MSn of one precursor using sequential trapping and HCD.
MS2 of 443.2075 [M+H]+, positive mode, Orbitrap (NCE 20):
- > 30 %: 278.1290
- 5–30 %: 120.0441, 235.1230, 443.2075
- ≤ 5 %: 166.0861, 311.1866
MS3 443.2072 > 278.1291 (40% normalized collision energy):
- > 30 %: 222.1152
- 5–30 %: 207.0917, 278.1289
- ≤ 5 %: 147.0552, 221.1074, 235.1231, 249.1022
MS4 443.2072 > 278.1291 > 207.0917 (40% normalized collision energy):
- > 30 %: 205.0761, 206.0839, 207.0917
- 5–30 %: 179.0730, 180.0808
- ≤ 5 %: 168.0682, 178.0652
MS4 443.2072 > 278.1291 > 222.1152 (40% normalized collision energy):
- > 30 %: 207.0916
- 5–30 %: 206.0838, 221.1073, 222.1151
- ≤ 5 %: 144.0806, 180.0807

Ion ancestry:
C26H27N4O3+ -(C9H11NO2)-> C17H16N3O+ -(C3H5NO)-> C14H11N2+
C26H27N4O3+ -(C9H11NO2)-> C17H16N3O+ -(C2H2NO)-> C15H14N2+
FORMULA: C26H26N4O3
NAME: ETHYL 2-({[2-(1-METHYL-1H-INDOL-3-YL)-2-(PYRIDIN-3-YL)ETHYL]CARBAMOYL}AMINO)BENZOATE
SMILES: CCOC(=O)c1ccccc1NC(=O)NCC(c1cccnc1)c1cn(C)c2ccccc12
